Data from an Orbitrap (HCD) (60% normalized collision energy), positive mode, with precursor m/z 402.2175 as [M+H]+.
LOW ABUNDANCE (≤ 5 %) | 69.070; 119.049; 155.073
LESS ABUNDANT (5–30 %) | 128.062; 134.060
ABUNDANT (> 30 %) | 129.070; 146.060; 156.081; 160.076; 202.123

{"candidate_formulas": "C17H37ClFN3S2 (+0.2 ppm), C25H27N3O2 (-0.3 ppm), C15H25F2N9O2 (+0.7 ppm), C15H33FN3O6P (+2.8 ppm), C11H32N9O3PS (+3.9 ppm); 39 CHNOPSFCl formulas within 5 ppm", "formula": "C25H27N3O2", "rdbe": "14", "smiles": "CC(C)CC(C(=O)N1CCc2[nH]c3ccccc3c2C1)N1Cc2ccccc2C1=O"}
